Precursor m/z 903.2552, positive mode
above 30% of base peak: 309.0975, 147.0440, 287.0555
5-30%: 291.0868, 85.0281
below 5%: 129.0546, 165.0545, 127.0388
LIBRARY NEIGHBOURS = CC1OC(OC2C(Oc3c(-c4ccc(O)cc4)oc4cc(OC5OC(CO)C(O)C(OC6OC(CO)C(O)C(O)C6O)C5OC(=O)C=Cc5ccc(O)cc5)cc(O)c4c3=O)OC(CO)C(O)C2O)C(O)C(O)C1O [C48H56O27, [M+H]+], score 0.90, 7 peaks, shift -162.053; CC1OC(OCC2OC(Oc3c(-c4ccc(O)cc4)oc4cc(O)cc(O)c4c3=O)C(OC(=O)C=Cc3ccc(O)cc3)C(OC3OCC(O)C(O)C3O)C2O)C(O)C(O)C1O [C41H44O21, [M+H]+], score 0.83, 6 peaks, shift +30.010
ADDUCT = [M+H]+
FORMULA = C42H46O22
FRAGMENTS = 309.0975 C15H17O7+, 291.0868 C15H15O6+, 287.0555 C15H11O6+, 147.0440 C9H7O2+, 129.0546 C6H9O3+, 85.0281 C4H5O2+
CLASS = Flavonoid glycosides
GROUPS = ester, phenol, alcohol, glycoside, benzene ring
SMILES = CC1OC(OC2C(Oc3c(-c4ccc(O)cc4)oc4cc(OC5OC(CO)C(O)C(O)C5OC(=O)C=Cc5ccc(O)cc5)cc(O)c4c3=O)OC(CO)C(O)C2O)C(O)C(O)C1O
REPORTED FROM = Allium ursinum
INSTRUMENT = Orbitrap ID-X
COLLISION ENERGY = NCE 20%
